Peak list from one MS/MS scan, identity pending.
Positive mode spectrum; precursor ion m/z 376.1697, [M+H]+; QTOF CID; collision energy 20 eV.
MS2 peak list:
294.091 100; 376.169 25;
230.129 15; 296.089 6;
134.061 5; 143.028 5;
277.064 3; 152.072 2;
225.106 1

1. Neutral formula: C19H25N3O3S
2. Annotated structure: Cc1nc(S(=O)(=O)Cc2ccc(C(N)=O)cc2)n(C2CCCCC2)c1C
